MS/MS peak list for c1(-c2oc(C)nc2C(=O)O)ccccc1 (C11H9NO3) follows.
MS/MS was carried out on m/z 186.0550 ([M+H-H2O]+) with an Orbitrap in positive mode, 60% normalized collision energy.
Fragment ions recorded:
95.0489 -> I=100.0
105.0332 -> I=48.0
77.0383 -> I=23.6
103.0539 -> I=19.2
53.0384 -> I=7.3
